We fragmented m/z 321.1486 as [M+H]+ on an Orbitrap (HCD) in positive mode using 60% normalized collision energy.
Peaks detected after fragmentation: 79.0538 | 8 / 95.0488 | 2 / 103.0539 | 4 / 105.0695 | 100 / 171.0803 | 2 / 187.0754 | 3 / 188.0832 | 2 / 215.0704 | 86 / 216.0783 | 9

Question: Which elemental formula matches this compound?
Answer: C21H20O3
Question: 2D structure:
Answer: Cc1cccc(COc2cc(C)cc3oc(=O)c4c(c23)CCC4)c1
